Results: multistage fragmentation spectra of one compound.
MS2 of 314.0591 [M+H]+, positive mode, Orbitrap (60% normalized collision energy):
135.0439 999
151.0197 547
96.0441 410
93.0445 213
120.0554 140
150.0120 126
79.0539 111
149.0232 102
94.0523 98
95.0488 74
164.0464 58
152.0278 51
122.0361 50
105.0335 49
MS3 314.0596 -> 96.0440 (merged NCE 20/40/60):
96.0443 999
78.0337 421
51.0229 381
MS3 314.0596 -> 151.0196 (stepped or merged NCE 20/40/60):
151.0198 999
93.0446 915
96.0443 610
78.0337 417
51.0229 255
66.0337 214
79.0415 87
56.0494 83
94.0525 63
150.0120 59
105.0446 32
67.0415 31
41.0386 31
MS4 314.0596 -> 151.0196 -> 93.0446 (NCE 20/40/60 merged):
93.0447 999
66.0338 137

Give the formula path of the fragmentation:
C15H12N3O3S+ -(C9H7O3)-> C6H5N3S+
What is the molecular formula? C15H11N3O3S. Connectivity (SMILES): n12ccccc1nnc2SCC(=O)c1ccc2c(c1)OCO2.
